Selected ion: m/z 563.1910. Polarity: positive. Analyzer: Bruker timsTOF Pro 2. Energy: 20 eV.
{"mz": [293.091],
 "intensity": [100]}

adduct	[2M+Na]+
formula	C15H14N2O3
fragments	293.091 C15H14N2NaO3+
